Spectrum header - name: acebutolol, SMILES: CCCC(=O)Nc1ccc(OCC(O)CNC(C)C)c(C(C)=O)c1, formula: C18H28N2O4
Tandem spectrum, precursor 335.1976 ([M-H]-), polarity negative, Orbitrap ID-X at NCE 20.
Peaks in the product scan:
# abundant, > 30 %
219.089 [C12H13NO3-]	335.196 [C18H27N2O4-]
# less abundant, 5–30 %
176.034 [C9H6NO3-]
# low abundance, ≤ 5 %
220.097 [C12H14NO3-]	234.112 [C13H16NO3-]
